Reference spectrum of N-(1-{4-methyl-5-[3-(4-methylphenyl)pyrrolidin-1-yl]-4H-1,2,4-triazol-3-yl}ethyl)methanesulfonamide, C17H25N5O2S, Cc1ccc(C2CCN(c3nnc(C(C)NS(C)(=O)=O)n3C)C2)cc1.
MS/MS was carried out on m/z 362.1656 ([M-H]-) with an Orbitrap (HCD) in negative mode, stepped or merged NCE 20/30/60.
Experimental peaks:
40.006  48 / 55.030  496 / 63.962  106 / 78.986  276 / 104.989  56 / 120.012  856 / 362.165  999
